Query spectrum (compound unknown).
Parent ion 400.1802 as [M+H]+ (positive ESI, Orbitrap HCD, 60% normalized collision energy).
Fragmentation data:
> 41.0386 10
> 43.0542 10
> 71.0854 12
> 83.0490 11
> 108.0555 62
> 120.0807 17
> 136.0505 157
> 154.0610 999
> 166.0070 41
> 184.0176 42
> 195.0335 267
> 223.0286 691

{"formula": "C20H25N5O2S", "smiles": "CC(C)CCn1c(SCC(=O)N(C)c2ccccc2)nc2cn(C)nc2c1=O"}
